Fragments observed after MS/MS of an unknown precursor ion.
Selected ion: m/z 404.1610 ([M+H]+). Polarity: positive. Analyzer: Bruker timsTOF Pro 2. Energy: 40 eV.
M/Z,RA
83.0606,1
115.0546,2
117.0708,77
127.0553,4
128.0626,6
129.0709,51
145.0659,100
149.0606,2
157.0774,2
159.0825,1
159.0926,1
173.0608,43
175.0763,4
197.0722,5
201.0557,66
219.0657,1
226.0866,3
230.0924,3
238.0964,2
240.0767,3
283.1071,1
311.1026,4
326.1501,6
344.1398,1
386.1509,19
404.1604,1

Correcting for [M+H]+, the parent compound comes out at 404.1610 - 1.0073 = 403.1537 Da.
Within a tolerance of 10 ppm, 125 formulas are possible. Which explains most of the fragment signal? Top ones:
C16H21N9O2S -0.4 ppm, 100%
C23H21N3O4 +1.3 ppm, 100%
C20H22FN3O5 -1.6 ppm, 100%
Result: C23H21N3O4 (+1.3 ppm, RDBE 15). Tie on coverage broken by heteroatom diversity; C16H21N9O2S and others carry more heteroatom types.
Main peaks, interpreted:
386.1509 C23H20N3O3+, loss of water (H2O)
201.0557 C12H9O3+, loss of C11H13N3O
173.0608 C11H9O2+, loss of C12H13N3O2
145.0659 C10H9O+, loss of C13H13N3O3
129.0709 C10H9+, loss of C13H13N3O4
128.0626 C10H8+, loss of C13H14N3O4
117.0708 C9H9+, loss of C14H13N3O4
Bond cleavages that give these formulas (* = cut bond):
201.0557 *C(=O)c1cc(=O)c2cc(C)cc(C)c2o1
173.0608 *c1cc(=O)c2cc(C)cc(C)c2o1
Answer: C23H21N3O4, c1(NC(=O)c2cc(=O)c3cc(C)cc(C)c3o2)c(C)n(C)n(-c2ccccc2)c1=O
